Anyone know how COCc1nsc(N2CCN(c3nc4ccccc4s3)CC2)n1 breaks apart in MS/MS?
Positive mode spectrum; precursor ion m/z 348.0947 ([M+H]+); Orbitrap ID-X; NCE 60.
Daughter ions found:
68.0491/28 = C4H6N+
71.9899/32
136.0212/15 = C7H6NS+
149.0290/63
150.0369/16
163.0321/88 = C8H7N2S+
175.0323/100 = C9H7N2S+
176.0401/38 = C9H8N2S+
177.0478/52 = C9H9N2S+
189.0480/53 = C10H9N2S+
190.0432/24 = C9H8N3S+
202.0433/35 = C10H8N3S+
203.0637/17 = C11H11N2S+
207.0045/15
216.0590/24 = C11H10N3S+
230.0746/20
255.0576/25
257.0857/57
282.0812/16
283.0890/33
